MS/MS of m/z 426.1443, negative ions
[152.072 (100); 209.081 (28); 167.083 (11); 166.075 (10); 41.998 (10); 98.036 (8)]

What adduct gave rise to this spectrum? [M-H]-
Formulas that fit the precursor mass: C20H21F4N3O3 (-0.8 ppm), C16H30Cl2F3NO4 (+2.8 ppm), C17H31ClFN3O2S2 (-3.4 ppm), C16H23FN7O4P (-4.1 ppm); 91 CHNOPSFCl formulas within 5 ppm
Which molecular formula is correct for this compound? C20H21F4N3O3
Substructure-indicative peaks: 41.998 = cyanate
What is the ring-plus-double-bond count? 10
Proposed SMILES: O=C(NCC1(c2cc(F)cc(C(F)(F)F)c2)CC1)Nc1cc(C2CCOCC2)on1
Instrument: Orbitrap ID-X
CE: 60% (normalized)
